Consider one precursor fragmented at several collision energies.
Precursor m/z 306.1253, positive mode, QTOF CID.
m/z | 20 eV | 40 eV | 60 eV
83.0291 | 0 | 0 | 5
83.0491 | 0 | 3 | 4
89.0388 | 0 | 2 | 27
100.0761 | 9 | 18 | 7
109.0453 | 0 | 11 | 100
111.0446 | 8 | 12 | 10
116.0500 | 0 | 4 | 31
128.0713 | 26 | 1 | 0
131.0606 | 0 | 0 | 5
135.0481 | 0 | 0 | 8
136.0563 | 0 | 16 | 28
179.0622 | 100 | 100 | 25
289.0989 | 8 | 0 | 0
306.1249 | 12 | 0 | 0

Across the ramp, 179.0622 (C9H8FN2O+) is the base peak at the low end and 109.0453 (C7H6F+) at the high end.
- Which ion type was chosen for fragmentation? [M+H]+
- What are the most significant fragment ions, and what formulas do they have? 179.0622 C9H8FN2O+, 136.0563 C8H7FN+, 128.0713 C6H10NO2+, 116.0500 C8H6N+, 111.0446 C6H7O2+, 109.0453 C7H6F+, 100.0761 C5H10NO+
- Assigned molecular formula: C15H16FN3O3
- Proposed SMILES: NC(=O)CCCCC(=O)Nc1nc(-c2ccccc2F)co1
